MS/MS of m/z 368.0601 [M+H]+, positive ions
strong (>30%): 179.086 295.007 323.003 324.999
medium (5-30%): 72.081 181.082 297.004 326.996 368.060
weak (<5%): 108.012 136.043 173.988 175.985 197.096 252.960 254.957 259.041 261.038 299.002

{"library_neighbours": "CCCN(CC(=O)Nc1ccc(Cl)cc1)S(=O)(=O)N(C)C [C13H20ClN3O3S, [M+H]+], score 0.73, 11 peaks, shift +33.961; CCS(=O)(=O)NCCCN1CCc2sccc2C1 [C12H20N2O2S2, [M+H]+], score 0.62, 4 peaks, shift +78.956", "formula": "C13H19Cl2N3O3S", "smiles": "CCCN(CC(=O)Nc1cc(Cl)ccc1Cl)S(=O)(=O)N(C)C", "instrument": "Bruker timsTOF Pro 2", "collision_energy": "20 eV", "ccs": "182.0"}
